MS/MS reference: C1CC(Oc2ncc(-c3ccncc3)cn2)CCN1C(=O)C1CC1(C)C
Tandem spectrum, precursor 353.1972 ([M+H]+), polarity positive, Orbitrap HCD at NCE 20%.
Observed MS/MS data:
> 30 %: m/z 353.197; 174.066; 180.138; 97.065
5–30 %: m/z 110.060; 221.128; 84.081; 270.124
